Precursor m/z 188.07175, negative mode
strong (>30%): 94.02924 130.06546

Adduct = [M-H]-
Formula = C11H11NO2
Smiles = c1ccc2c(ccn2CC(=O)O)c1C
Instrument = Orbitrap ID-X
Collision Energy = 60% (normalized)
